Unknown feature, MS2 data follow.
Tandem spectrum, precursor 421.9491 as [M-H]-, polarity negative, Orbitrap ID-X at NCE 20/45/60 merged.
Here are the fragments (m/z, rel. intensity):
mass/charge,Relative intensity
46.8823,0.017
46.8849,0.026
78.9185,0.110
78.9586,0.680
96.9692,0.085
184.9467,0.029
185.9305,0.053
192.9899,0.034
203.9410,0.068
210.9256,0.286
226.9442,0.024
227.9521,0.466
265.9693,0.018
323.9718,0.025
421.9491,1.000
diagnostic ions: 96.9692 = dihydrogen phosphate, 78.9586 = metaphosphate, 78.9185 = bromide
formula: C10H11BrN5O7P
groups: alcohol; aniline nitrogen; phosphate; imidazole; pyrimidine; aryl bromide
smiles: C1(n2c(Br)nc3c(=O)nc(N)[nH]c32)OC2COP(=O)(O)OC2C1O
